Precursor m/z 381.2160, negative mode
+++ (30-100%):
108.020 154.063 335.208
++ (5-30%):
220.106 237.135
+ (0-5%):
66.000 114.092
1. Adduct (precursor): [M+HCOO]-
2. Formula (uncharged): C17H28N4O3
3. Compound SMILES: CCOC(=O)c1cnn(C2CCN(C(=O)CCC(C)C)CC2)c1N
4. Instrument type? Bruker timsTOF Pro 2
5. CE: 20/40/60 eV combined
6. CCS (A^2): 203.9
